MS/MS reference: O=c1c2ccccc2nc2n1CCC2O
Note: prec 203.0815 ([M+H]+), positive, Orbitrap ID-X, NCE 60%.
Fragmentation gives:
[54.0339=23  82.0288=78  95.0493=14  130.0654=69  140.0498=21  155.0607=10  156.0685=11  157.0763=19  158.0604=27  167.0608=14  184.0637=26  185.0715=100]
